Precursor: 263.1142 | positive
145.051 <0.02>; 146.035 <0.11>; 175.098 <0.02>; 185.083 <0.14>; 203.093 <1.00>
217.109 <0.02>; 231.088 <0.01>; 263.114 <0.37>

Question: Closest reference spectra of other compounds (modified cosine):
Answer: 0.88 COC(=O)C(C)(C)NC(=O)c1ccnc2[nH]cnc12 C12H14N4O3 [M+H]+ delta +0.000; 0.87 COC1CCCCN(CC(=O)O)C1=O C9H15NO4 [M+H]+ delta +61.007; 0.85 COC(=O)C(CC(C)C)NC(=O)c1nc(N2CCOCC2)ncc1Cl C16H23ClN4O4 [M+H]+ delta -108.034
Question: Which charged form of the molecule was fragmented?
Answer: [M+H]+
Question: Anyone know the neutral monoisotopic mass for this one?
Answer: 262.1066
Question: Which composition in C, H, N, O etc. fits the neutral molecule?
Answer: C12H14N4O3
Question: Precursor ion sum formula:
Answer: C12H15N4O3+
Question: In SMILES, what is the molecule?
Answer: CCC(NC(=O)c1ccnc2[nH]cnc12)C(=O)OC
Question: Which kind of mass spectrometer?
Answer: Bruker timsTOF Pro 2
Question: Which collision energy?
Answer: 20 eV
Question: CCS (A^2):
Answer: 161.9
